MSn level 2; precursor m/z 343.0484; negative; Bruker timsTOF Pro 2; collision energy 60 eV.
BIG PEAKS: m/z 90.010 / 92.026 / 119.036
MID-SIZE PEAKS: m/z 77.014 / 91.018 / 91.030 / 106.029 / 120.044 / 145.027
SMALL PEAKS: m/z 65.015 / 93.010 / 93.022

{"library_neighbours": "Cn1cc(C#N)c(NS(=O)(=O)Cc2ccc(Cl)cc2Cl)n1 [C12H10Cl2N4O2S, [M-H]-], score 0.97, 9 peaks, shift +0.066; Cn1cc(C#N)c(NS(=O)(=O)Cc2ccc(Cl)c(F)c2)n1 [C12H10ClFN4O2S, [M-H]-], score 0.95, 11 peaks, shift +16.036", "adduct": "[M-H]-", "candidate_formulas": "C13H11F3N4O2S (+0.6 ppm), C15H12ClF3N2O2 (+5.0 ppm), C15H18ClFN2S2 (-7.9 ppm); 120 CHNOPSFCl formulas within 10 ppm", "formula": "C13H11F3N4O2S", "fragments": "145.027 C7H4F3-; 119.036 C5H3N4-; 91.030 C5H3N2-", "smiles": "Cn1cc(C#N)c(NS(=O)(=O)Cc2ccccc2C(F)(F)F)n1"}
